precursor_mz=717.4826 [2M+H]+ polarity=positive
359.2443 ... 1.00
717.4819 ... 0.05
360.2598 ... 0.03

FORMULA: C20H30N4O2
FRAGMENTS: 359.2443 C20H31N4O2+
INSTRUMENT: Bruker timsTOF Pro 2
COLLISION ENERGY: 20 eV
CCS: 259.6
